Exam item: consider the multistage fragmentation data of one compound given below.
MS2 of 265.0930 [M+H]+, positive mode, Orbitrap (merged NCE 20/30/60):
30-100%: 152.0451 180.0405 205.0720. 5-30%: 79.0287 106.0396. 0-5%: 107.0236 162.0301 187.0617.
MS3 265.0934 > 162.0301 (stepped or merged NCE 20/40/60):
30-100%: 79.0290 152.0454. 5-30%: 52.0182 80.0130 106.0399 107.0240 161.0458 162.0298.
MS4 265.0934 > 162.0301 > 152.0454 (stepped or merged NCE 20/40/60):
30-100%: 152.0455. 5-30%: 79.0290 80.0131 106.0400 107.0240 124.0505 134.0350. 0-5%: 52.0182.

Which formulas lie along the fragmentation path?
C11H13N4O4+ -(C4H9NO2)-> C7H4N3O2+
- Formula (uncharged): C11H12N4O4
- Identify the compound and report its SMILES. COC(=O)C(C)NC(=O)c1ccc2[nH]c(=O)[nH]c2n1
